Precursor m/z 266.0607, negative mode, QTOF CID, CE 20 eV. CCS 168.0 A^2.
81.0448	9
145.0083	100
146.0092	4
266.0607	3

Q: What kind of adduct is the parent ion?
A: [M-H]-
Q: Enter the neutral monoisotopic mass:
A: 267.0678
Q: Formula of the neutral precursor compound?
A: C11H13N3O3S
Q: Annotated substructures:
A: phenol, aniline nitrogen, sulfonamide, benzene ring, pyrazole
Q: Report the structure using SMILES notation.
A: Cc1cccc(NS(=O)(=O)c2cnn(C)c2)c1O
